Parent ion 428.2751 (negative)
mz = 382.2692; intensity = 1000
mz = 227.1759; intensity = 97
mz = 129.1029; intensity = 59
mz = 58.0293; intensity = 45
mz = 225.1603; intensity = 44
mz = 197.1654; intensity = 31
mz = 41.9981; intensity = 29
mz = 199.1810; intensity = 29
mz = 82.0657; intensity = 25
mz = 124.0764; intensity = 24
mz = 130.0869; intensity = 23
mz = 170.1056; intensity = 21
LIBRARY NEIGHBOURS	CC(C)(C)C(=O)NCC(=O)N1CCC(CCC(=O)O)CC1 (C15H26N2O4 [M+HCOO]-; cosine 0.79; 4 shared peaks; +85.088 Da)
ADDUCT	[M+HCOO]-
NEUTRAL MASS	383.2784
FORMULA	C20H37N3O4
CLASS	Amino acids, peptides, and analogues
NAME	Calpain inhibitor I
SMILES	CCCCC(C=O)NC(=O)C(CC(C)C)NC(=O)C(CC(C)C)NC(C)=O
INSTRUMENT	Orbitrap ID-X
COLLISION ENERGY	stepped or merged NCE 15/20/60
